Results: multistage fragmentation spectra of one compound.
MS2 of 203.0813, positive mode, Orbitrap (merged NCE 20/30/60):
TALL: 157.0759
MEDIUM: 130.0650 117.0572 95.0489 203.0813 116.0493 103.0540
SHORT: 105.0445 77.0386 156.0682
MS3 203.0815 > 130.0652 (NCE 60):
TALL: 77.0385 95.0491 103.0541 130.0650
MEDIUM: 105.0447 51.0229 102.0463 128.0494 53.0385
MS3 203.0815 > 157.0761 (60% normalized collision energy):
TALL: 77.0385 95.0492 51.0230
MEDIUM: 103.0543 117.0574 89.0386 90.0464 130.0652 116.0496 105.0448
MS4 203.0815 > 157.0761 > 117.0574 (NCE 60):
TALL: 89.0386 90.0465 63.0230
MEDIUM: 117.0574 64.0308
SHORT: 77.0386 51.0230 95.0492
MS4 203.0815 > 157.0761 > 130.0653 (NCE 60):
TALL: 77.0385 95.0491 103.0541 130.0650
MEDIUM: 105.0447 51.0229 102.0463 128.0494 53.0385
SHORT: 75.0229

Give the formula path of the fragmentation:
C11H11N2O2+ -(CH2O2)-> C10H9N2+ -(C2H2N)-> C8H7N+
C11H11N2O2+ -(CH2O2)-> C10H9N2+ -(CHN)-> C9H8N+
1. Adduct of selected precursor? [M+H]+
2. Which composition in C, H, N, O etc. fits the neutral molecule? C11H10N2O2
3. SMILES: O=C(O)Cc1ccn(-c2ccccc2)n1
4. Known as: 2-(1-phenyl-1H-pyrazol-3-yl)acetic acid
